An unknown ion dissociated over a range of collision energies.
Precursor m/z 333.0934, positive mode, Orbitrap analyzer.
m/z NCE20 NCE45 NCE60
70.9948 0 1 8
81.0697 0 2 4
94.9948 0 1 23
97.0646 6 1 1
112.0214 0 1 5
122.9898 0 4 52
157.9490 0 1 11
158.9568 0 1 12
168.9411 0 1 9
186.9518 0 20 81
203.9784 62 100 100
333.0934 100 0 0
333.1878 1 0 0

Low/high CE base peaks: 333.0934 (C13H21N2O4S2+) / 203.9784 (C6H6NO3S2+).
In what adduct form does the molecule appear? [M+H]+. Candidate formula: C13H20N2O4S2. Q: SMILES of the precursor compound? Cc1cc(S(N)(=O)=O)sc1C(=O)N(C)CC1CCCOC1.
